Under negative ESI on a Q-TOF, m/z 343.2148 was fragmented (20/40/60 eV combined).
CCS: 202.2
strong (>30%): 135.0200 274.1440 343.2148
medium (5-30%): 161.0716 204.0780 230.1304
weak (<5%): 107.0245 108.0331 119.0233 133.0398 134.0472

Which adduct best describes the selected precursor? [M-H]-
Neutral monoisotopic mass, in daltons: 344.2212
Which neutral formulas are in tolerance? C19H28N4O2 (+2.5 ppm), C9H29FN10OS (-2.8 ppm), C13H30F2N4O4 (-4.2 ppm), C14H28F4N4O (+6.3 ppm), C24H28N2 (-9.2 ppm); 22 CHNOPSFCl formulas within 10 ppm
Candidate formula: C19H28N4O2
Formula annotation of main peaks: 274.1440 C14H18N4O2-; 230.1304 C13H16N3O-; 204.0780 C10H10N3O2-; 161.0716 C9H9N2O-; 135.0200 C6H3N2O2-
SMILES: O=C(Nc1ccc(OC2CCCC2)nc1)N1CCC(N2CCCC2)C1
